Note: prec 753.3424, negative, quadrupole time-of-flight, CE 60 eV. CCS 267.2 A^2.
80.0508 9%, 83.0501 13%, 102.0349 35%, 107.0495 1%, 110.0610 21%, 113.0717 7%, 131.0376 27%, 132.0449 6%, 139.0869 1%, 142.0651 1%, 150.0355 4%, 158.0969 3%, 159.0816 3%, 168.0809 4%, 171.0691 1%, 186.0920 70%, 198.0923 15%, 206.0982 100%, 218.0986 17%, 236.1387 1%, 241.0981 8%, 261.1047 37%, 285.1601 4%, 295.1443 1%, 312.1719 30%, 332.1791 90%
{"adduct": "[2M-H]-", "neutral_mass": "377.1751", "formula": "C19H24FN3O4", "rdbe": "9", "smiles": "O=C(NC(C(=O)O)c1ccccc1F)C1CCCN(C(=O)N2CCCC2)C1", "name": "2-(2-fluorophenyl)-2-{[1-(pyrrolidine-1-carbonyl)piperidin-3-yl]formamido}acetic acid"}
